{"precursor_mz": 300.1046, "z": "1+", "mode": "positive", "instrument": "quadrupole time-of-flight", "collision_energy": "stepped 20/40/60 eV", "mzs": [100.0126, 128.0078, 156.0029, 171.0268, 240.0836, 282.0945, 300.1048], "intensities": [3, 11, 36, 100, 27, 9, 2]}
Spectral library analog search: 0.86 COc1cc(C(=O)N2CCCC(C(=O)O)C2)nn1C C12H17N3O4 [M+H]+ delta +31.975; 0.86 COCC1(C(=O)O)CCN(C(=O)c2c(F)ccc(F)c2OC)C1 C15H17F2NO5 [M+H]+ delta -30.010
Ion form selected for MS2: [M+H]+
Possible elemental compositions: C14H15F2NO4 (+1.4 ppm), C9H13N7O5 (-1.6 ppm), C9H15F6NO3 (+5.7 ppm); 39 CHNOPSFCl formulas within 10 ppm
Empirical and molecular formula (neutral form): C14H15F2NO4
How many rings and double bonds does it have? 7
Assigned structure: c1cc(F)c(OC)c(C(=O)N2CCCC2CC(=O)O)c1F
